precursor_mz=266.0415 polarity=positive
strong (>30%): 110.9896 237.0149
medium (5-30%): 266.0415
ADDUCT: [M+H]+
CANDIDATE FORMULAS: C11H11N3OS2 (-0.5 ppm), C13H6F3NO2 (-3.2 ppm), C9H12ClNO6 (-4.1 ppm); 18 CHNOPSFCl formulas within 5 ppm
FORMULA: C11H11N3OS2
SMILES: O=C(Nc1nc2c(s1)CNCC2)c1ccsc1
INSTRUMENT: Orbitrap ID-X
COLLISION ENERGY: merged NCE 15/20/60
